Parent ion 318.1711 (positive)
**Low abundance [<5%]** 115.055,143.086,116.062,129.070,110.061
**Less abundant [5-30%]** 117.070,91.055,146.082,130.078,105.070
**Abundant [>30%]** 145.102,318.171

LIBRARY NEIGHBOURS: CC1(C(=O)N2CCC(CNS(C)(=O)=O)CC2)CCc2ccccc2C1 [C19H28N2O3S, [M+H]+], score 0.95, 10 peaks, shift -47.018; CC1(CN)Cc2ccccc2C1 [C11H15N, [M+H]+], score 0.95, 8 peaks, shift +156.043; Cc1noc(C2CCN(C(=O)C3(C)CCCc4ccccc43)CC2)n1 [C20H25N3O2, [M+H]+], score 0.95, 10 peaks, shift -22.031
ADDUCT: [M+H]+
FORMULA: C18H23NO4
FRAGMENTS: 145.102 C11H13+; 117.070 C9H9+; 91.055 C7H7+
DIAGNOSTIC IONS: 91.055 = benzyl/tropylium
SMILES: CC1(C(=O)N2CCC(O)(C(=O)O)CC2)CCCc2ccccc21
NAME: 4-hydroxy-1-(1-methyl-1,2,3,4-tetrahydronaphthalene-1-carbonyl)piperidine-4-carboxylic acid
INSTRUMENT: Bruker timsTOF Pro 2
COLLISION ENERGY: stepped 20/40/60 eV
CCS: 171.5
